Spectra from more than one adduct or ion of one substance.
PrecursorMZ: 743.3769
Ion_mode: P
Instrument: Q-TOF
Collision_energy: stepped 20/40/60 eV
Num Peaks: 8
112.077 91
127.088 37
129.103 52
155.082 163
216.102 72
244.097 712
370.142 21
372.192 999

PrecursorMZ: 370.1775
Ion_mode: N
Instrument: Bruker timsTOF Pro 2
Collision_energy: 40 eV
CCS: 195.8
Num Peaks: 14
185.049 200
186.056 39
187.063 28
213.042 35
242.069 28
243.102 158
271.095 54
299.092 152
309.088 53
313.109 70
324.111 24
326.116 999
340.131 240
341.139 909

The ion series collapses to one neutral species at 371.1848 from 743.3769 as [2M+H]+; 371.1848 from 370.1775 as [M-H]-.
- Predicted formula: C20H25N3O4
- Main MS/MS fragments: from the [M-H]- precursor, 341.139 C18H19N3O4-, 340.131 C18H18N3O4-, 326.116 C17H16N3O4-, 299.092 C15H13N3O4-, 185.049 C11H7NO2-
- Canonical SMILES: CCOc1cc2c(c3[nH]c(C(=O)N4CCC(C(N)=O)CC4)cc13)OC(C)C2
- Identified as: 1-{5-ethoxy-2-methyl-2H,3H,8H-furo[3,2-g]indole-7-carbonyl}piperidine-4-carboxamide
